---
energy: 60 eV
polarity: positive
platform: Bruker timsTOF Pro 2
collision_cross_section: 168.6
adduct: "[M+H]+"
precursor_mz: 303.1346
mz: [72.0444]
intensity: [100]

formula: C16H18N2O4
groups: carbamate, benzene ring
smiles: CN(C)C(=O)Oc1cc2ccccc2cc1OC(=O)N(C)C
